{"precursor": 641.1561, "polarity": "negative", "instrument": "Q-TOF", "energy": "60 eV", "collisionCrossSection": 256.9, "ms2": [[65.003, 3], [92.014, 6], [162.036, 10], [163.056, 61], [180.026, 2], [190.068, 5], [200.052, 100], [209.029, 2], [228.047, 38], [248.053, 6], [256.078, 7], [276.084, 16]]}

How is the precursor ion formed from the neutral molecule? [2M-H]-
What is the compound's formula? C16H13F2NO4
Connectivity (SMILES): O=C(O)c1coc(C(=O)NC2(c3ccc(F)cc3F)CCC2)c1
